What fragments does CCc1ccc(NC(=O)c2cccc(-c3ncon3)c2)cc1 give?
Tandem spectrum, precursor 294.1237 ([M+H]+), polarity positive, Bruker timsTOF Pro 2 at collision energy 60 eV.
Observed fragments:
75.024 : 3 [C6H3+]
77.039 : 3 [C6H5+]
90.034 : 100 [C6H4N+]
102.034 : 4 [C7H4N+]
117.045 : 27 [C7H5N2+]
118.029 : 5 [C7H4NO+]
145.040 : 6 [C8H5N2O+]
173.037 : 8
Ion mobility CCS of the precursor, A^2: 173.5
